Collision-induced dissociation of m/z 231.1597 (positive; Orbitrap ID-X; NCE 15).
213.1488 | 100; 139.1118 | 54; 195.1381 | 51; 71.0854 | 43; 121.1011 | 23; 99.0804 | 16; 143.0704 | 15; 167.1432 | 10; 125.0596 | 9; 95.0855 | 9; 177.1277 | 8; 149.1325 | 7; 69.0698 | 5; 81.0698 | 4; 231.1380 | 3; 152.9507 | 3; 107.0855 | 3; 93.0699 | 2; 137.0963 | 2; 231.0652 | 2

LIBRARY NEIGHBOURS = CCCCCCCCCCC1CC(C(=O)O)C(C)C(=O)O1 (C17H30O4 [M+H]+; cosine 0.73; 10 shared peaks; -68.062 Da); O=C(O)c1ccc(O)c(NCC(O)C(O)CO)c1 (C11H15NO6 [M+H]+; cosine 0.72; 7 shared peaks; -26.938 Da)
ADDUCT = [M+H]+
CANDIDATE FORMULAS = C12H22O4 (+2.7 ppm), C13H18N4 (-3.1 ppm)
FORMULA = C12H22O4
PRECURSOR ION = C12H23O4+
NEUTRAL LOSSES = H2O (water) to 213.1488, H4O2 (two waters) to 195.1381
CLASS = Organoheterocyclic compounds > Oxolanes
SMILES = CCC(O)C(C)C1CCC(C(C)C(=O)O)O1
